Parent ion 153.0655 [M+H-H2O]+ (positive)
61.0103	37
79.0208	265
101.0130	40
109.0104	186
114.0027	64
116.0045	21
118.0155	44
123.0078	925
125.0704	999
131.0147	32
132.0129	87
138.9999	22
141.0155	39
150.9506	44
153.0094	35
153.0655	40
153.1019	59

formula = C7H10N2O3
rdbe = 4
instrument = Orbitrap ID-X
collision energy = 15% (normalized)
